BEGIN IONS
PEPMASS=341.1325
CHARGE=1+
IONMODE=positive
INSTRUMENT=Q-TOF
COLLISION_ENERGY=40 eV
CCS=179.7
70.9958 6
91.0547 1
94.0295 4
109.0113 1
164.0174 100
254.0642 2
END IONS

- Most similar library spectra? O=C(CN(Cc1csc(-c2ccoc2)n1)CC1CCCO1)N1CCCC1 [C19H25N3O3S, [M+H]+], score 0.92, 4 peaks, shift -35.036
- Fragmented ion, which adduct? [M+H]+
- Determine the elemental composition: C19H20N2O2S
- Top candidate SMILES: c1ccc(CC2CN(Cc3csc(-c4ccoc4)n3)CCO2)cc1
